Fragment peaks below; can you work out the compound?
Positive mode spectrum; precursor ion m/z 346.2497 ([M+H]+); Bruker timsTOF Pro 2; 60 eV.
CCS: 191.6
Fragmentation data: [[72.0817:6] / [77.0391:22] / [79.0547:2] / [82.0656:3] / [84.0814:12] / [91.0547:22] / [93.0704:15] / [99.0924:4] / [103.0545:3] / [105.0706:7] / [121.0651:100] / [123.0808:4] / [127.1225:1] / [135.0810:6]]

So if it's [M+H]+, the molecule itself is 346.2497 - 1.0073 = 345.2424 Da.
Formula: C20H31N3O2, +2.3 ppm, RDBE 7 (one of 14 candidates at 10 ppm).
Main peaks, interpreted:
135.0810 C9H11O+, loss of C11H21N3O
123.0808 C8H11O+, loss of C12H21N3O
121.0651 C8H9O+, loss of C12H23N3O
105.0706 C8H9+, loss of C12H23N3O2
93.0704 C7H9+, loss of C13H23N3O2
91.0547 C7H7+, loss of C13H25N3O2; benzyl/tropylium
84.0814 C5H10N+, loss of C15H22N2O2; tetrahydropyridinium (piperidine type)
77.0391 C6H5+, loss of C14H27N3O2; phenyl
72.0817 C4H10N+, loss of C16H22N2O2
Compound: Cc1ccc(CNC(=O)N2CCN3CCC2CC3)c(OCC(C)C)c1; Formula: C20H31N3O2
